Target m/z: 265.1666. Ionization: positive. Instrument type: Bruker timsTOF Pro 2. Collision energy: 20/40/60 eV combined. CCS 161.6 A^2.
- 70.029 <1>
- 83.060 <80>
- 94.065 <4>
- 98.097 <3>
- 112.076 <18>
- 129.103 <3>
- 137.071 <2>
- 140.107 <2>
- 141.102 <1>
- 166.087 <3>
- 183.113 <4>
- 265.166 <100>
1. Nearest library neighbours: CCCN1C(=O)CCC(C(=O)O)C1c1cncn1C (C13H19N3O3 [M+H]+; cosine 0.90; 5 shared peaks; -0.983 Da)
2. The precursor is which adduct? [M+H]+
3. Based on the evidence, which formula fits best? C13H20N4O2
4. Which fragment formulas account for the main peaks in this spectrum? 183.113 C9H15N2O2+, 112.076 C6H10NO+, 83.060 C4H7N2+
5. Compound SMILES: CCCN1C(=O)CCC(C(N)=O)C1c1cncn1C
6. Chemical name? (2R,3R)-2-(1-methyl-1H-imidazol-5-yl)-6-oxo-1-propylpiperidine-3-carboxamide
